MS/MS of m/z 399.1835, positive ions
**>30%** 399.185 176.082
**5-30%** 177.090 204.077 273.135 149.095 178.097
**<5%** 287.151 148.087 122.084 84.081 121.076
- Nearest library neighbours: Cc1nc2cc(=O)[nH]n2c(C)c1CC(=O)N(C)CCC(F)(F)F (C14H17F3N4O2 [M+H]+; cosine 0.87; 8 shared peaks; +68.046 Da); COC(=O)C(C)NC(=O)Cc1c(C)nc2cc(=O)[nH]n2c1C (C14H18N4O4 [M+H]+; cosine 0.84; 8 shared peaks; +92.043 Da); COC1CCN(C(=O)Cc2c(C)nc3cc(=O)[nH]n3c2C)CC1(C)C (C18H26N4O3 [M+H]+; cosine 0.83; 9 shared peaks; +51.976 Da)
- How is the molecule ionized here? [M+H]+
- Possible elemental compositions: C21H23FN4O3 (+2.0 ppm), C20H27FO7 (+5.4 ppm), C17H19FN10O (+8.8 ppm); 106 CHNOPSFCl formulas within 10 ppm
- Elemental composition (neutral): C21H23FN4O3
- Parent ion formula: C21H24FN4O3+
- Which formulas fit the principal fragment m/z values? 204.077 C10H10N3O2+; 178.097 C9H12N3O+; 176.082 C9H10N3O+; 149.095 C10H13O+; 148.087 C8H10N3+; 84.081 C5H10N+
- Which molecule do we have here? 6-{2-[4-(4-fluorophenoxy)piperidin-1-yl]-2-oxoethyl}-5,7-dimethyl-1H,2H-pyrazolo[1,5-a]pyrimidin-2-one
- Deduced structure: Cc1nc2cc(=O)[nH]n2c(C)c1CC(=O)N1CCC(Oc2ccc(F)cc2)CC1
- Instrument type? Bruker timsTOF Pro 2
- Energy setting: 20/40/60 eV combined
- Collision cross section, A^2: 204.6
